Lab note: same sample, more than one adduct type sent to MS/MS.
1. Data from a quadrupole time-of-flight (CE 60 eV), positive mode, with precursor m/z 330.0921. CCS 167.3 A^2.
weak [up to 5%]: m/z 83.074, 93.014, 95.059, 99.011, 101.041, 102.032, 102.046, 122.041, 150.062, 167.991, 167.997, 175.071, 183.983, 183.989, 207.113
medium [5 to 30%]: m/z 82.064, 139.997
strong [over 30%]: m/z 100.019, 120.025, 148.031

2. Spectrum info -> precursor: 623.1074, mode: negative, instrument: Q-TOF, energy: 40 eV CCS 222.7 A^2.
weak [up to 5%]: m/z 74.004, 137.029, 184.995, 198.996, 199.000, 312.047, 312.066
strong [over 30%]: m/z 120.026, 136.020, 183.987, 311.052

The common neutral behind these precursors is 312.0583 from 330.0921 as [M+NH4]+, 312.0573 from 623.1074 as [2M-H]-.
{"formula": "C13H13FN2O4S", "fragments": "from the [2M-H]- precursor, 183.987 C7H3FNO2S-; 120.026 C7H3FN-", "smiles": "CC1(C(=O)O)CCCN1S(=O)(=O)c1cccc(F)c1C#N", "name": "(2R)-1-(2-cyano-3-fluorobenzenesulfonyl)-2-methylpyrrolidine-2-carboxylic acid"}
